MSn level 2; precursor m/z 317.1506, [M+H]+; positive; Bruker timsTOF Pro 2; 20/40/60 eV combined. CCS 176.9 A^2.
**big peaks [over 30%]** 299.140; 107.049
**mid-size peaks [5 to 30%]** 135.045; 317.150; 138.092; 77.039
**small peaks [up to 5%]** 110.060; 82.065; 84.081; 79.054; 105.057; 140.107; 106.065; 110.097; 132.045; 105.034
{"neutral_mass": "316.1423", "precursor_ion": "C17H21N2O4+", "fragments": "299.140 C17H19N2O3+, 135.045 C8H7O2+, 107.049 C7H7O+", "neutral_losses": "H2O (water) to 299.140", "diagnostic_ions": "77.039 = phenyl", "formula": "C17H20N2O4", "rdbe": "9", "groups": "carboxylic acid; amide; benzene ring", "smiles": "CCc1noc(CC)c1CC(=O)NCc1ccc(C(=O)O)cc1", "name": "4-{[2-(3,5-diethyl-1,2-oxazol-4-yl)acetamido]methyl}benzoic acid"}
